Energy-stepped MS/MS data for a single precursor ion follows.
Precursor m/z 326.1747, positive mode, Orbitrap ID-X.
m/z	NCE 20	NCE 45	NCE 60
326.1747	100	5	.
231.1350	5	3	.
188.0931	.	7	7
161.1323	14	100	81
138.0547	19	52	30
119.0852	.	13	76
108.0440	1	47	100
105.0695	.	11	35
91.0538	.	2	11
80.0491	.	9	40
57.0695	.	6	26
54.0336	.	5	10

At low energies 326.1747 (C20H24NO3+) dominates the spectrum; 108.0440 (C6H6NO+) does so at high energies.
Question: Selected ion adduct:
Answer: [M+H]+
Question: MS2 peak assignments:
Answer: 161.1323 C12H17+, 138.0547 C7H8NO2+, 119.0852 C9H11+, 108.0440 C6H6NO+, 105.0695 C8H9+, 91.0538 C7H7+, 80.0491 C5H6N+, 57.0695 C4H9+
Question: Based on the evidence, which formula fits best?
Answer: C20H23NO3
Question: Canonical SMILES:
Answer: CC(C)Cc1ccc(C(C)C(=O)Nc2ccc3c(c2)OCO3)cc1
